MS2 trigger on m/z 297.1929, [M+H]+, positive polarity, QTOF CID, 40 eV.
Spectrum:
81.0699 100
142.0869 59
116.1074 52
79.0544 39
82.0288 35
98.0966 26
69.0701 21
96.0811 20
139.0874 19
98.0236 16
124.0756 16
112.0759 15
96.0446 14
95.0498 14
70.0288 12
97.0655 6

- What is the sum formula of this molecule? C14H24N4O3
- Structure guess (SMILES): CC(C)c1noc(CCNC(=O)N2CC(C)C(CO)C2)n1
